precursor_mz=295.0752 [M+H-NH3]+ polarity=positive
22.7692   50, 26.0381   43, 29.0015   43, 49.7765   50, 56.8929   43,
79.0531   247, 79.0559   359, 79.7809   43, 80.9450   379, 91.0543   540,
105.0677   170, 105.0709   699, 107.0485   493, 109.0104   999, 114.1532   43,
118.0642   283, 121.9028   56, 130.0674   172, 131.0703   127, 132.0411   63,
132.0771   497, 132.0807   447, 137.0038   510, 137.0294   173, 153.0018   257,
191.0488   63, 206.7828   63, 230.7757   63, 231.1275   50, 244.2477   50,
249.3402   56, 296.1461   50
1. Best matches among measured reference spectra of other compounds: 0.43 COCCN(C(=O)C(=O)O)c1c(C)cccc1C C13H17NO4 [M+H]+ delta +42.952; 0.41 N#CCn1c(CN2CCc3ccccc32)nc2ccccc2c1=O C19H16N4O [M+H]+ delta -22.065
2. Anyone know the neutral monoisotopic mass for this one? 311.0940
3. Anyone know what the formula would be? C13H17N3O4S
4. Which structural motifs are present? amide, imide, sulfone, tertiary amine, urea, benzene ring
5. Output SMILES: NC(=O)NC(=O)CCN1CCS(=O)(=O)c2ccccc2C1
6. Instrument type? Bruker timsTOF Pro 2
7. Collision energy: 60 eV
8. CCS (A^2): 161.9
